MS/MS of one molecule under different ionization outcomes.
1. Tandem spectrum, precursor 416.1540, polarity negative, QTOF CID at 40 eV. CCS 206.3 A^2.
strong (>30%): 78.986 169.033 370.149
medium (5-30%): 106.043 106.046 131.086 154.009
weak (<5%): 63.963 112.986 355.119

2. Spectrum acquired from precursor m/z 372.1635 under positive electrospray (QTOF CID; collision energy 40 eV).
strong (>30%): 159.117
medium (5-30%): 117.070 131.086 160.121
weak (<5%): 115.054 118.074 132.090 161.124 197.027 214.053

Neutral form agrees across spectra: 371.1558 from 416.1540 as [M+HCOO]-; 371.1562 from 372.1635 as [M+H]+.
1. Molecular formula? C21H25NO3S
2. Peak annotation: from the [M+H]+ precursor, 214.053 C9H12NO3S+; 197.027 C9H9O3S+; 159.117 C12H15+; 131.086 C10H11+; 117.070 C9H9+
3. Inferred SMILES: Cc1ccc(C(=O)NC(C)c2ccc3c(c2)CCCC3)cc1S(C)(=O)=O
